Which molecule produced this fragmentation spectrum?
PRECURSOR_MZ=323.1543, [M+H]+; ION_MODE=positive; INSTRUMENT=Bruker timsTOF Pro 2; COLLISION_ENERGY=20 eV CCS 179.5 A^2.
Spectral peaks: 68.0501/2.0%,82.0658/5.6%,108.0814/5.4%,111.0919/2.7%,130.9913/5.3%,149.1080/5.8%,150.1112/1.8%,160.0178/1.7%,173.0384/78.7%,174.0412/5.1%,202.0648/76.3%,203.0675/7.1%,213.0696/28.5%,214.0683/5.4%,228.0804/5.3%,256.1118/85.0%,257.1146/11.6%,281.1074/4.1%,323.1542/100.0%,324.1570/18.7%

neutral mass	322.1463
precursor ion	C15H23N4O2S+
fragments	256.1118 C11H18N3O2S+, 213.0696 C9H13N2O2S+, 149.1080 C9H13N2+, 108.0814 C7H10N+, 82.0658 C5H8N+
formula	C15H22N4O2S
rdbe	7
groups	sulfonamide, piperidine, pyrazole
smiles	C1CN(S(=O)(=O)c2cnn(C(C)C)c2)CCC1n1cccc1
name	1-{[1-(propan-2-yl)-1H-pyrazol-4-yl]sulfonyl}-4-(1H-pyrrol-1-yl)piperidine
